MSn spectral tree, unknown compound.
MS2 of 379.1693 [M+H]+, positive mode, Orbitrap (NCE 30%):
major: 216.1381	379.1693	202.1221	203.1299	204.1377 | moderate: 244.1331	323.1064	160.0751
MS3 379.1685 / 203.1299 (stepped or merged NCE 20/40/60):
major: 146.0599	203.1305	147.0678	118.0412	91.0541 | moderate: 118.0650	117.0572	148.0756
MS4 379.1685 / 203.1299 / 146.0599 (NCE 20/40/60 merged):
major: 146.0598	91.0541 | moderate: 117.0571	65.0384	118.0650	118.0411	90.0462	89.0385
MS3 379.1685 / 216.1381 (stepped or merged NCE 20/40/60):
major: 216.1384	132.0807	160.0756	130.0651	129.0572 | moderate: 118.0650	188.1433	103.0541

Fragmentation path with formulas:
C19H27N2O4S+, minus C6H10NO3S gives C13H17NO+, minus C4H9 gives C9H8NO+
C19H27N2O4S+, minus C5H9NO3S gives C14H18NO+
Question: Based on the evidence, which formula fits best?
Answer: C19H26N2O4S
Question: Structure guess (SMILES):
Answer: CC(C)CCn1ccc2c(OCC(=O)NC3CCS(=O)(=O)C3)cccc21
Question: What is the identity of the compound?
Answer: EiM08-38392
